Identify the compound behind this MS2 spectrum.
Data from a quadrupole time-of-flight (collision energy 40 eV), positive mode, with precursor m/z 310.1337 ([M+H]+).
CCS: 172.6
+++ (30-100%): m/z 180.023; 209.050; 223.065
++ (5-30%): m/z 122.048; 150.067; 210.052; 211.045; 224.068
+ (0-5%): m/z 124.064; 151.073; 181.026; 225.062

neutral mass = 309.1259
precursor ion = C13H20N5O2S+
fragments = 223.065 C9H11N4OS+; 209.050 C8H9N4OS+; 180.023 C7H6N3OS+
formula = C13H19N5O2S
rdbe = 7
groups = amide; aniline nitrogen; pyrimidine
smiles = CCCCN(CC(N)=O)c1nn2c(=O)cc(CC)nc2s1
